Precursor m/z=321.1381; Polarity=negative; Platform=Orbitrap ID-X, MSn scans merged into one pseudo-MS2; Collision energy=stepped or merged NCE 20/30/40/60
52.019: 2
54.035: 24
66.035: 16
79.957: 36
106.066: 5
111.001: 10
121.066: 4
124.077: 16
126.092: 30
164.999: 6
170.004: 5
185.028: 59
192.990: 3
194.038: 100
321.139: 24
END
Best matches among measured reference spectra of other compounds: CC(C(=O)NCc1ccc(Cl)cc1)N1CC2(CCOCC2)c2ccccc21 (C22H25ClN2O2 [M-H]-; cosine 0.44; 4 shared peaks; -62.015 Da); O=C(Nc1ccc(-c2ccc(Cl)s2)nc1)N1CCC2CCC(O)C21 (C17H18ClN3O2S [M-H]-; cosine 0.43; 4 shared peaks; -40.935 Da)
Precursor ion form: [M-H]-
Formulas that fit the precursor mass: C14H26O6S (+1.1 ppm), C17H23ClN2O2 (+1.8 ppm), C7H21ClF2N8O2 (+3.0 ppm), C15H22N4O2S (-3.0 ppm), C9H21F3N4O5 (-3.2 ppm); 18 CHNOPSFCl formulas within 5 ppm
Give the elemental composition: C17H23ClN2O2
Sum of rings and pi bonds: 7
Best-matching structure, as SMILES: CCC(NC(=O)N1C2CCC1C(CO)C2)c1ccc(Cl)cc1
Give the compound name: N-[1-(4-chlorophenyl)propyl]-2-(hydroxymethyl)-7-azabicyclo[2.2.1]heptane-7-carboxamide
